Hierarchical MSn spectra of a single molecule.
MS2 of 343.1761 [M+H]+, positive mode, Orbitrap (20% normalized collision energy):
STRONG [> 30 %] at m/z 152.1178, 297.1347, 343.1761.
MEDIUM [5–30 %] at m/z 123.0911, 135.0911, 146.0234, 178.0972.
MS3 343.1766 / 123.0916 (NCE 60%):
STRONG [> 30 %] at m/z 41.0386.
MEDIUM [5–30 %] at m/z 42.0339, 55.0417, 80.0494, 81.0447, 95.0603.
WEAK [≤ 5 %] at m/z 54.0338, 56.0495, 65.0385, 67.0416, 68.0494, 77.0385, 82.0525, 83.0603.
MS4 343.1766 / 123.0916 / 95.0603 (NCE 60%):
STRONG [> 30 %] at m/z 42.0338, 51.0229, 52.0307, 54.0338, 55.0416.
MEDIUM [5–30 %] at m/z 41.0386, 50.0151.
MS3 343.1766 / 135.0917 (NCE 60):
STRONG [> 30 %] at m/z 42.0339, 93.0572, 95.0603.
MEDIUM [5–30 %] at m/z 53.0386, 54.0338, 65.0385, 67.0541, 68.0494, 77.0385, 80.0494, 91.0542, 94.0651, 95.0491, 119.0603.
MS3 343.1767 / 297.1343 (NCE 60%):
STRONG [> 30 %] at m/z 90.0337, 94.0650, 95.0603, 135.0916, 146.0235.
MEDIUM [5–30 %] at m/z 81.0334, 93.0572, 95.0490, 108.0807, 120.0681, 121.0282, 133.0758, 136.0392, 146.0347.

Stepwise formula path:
C18H23N4O3+, minus C11H12N2O3 gives C7H11N2+, minus C2H4 gives C5H7N2+
C18H23N4O3+, minus C10H12N2O3 gives C8H11N2+
C18H23N4O3+, minus C2H6O gives C16H17N4O2+
formula: C18H22N4O3
smiles: N(C(=O)N1CCC(c2cnn(C)c2)C1)c1ccc(C(=O)OCC)cc1
